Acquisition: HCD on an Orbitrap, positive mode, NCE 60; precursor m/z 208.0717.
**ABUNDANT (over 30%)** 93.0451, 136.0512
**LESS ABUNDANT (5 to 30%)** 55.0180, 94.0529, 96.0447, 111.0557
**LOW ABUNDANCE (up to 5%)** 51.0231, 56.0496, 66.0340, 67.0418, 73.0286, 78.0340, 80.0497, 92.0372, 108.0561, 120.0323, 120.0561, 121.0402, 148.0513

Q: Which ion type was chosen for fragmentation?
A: [M+H]+
Q: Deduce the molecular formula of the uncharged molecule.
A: C9H9N3O3
Q: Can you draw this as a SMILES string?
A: O=C(O)CCn1nc2ccccn2c1=O
